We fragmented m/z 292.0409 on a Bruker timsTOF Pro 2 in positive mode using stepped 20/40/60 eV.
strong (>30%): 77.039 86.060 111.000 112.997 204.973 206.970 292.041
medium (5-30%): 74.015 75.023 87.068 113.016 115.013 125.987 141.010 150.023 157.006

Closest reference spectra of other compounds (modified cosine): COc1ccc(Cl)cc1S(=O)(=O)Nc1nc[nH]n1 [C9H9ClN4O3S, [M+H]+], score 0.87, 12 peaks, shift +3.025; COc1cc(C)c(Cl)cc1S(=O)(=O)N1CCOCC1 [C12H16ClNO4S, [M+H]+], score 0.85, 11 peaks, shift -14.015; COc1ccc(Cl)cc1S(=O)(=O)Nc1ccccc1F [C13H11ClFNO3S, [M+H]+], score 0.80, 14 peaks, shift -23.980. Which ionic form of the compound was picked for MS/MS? [M+H]+. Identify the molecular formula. C11H14ClNO4S. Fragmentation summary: 204.973 C7H6ClO3S+, 111.000 C6H4Cl+, 86.060 C4H8NO+. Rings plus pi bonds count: 5. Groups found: methoxy; sulfonamide; benzene ring; morpholine; aryl chloride. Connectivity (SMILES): COc1ccc(Cl)cc1S(=O)(=O)N1CCOCC1.
